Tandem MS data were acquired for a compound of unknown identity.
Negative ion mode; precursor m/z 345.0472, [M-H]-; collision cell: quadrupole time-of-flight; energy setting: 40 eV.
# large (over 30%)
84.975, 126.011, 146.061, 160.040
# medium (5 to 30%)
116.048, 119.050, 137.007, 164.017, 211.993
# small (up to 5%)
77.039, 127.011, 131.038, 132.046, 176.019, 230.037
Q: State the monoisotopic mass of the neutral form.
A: 346.0543
Q: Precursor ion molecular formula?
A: C17H14ClN2O2S-
Q: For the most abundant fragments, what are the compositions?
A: 211.993 C9H7ClNOS-, 160.040 C9H6NO2-, 146.061 C9H8NO-, 126.011 C6H5ClN-, 84.975 C3HOS-
Q: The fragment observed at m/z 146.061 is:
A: C9H8NO-
Q: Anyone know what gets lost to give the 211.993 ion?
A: C8H7NO
Q: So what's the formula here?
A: C17H15ClN2O2S
Q: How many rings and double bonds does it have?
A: 11
Q: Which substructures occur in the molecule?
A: amide, thioether, benzene ring, aryl chloride
Q: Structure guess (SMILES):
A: O=C(Nc1ccccc1Cl)C1CSCN1C(=O)c1ccccc1
